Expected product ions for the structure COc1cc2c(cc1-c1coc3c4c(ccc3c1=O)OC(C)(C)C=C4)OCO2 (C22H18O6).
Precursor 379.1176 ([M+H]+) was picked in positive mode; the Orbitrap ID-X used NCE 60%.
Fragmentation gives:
(162.031, 11)
(187.039, 100)
(205.050, 26)
(263.070, 6)
(278.094, 2)
(291.066, 4)
(306.089, 2)
(333.076, 3)
(349.070, 10)
(379.118, 2)
